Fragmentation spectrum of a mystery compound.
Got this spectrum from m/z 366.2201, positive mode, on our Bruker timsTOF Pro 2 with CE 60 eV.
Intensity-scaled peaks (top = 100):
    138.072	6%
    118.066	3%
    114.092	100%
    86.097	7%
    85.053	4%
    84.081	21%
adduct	[M+H]+
formula	C19H28FN3O3
smiles	CCN1CCOCC1C(=O)NCC(c1cccc(F)c1)N1CCOCC1
